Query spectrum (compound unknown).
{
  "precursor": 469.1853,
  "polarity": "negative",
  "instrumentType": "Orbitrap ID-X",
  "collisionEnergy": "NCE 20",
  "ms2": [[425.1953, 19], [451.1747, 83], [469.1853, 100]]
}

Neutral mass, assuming [M-H]-: 469.1853 + 1.0073 = 470.1926 Da.
Mass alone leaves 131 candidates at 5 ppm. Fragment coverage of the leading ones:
C20H39O6PS2 0.0 ppm, 100%
C23H22N10O2 -0.3 ppm, 100%
C21H30F4O7 -0.4 ppm, 100%
C20H35ClO10 +1.5 ppm, 100%
C26H30O8 -3.2 ppm, 100%
Tie-break: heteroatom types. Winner C26H30O8 (-3.2 ppm, RDBE 12); runner-up C23H22N10O2 needs more element kinds.
Sub-formulas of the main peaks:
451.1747 C26H27O7-, loss of water (H2O)
425.1953 C25H29O6-, loss of carbon dioxide (CO2)
Substructures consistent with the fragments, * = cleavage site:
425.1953 *c1c(O)cc(O)c(Oc2cc(O)cc3cc(CCCCC)oc(=O)c23)c1CCCCC
Candidate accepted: Oc1cc(O)c(C(=O)O)c(CCCCC)c1Oc1cc(O)cc2cc(CCCCC)oc(=O)c12, C26H30O8.
